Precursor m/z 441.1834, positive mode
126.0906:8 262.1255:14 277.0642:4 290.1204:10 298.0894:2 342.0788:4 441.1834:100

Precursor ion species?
[M+H]+
Which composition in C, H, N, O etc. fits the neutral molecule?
C24H28N2O4S
Proposed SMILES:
CC1CCN(C(=O)c2cc3c(s2)CCC(C(=O)Nc2ccc4c(c2)OCCO4)C3)CC1
Which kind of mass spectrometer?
Orbitrap ID-X
CE:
NCE 20%
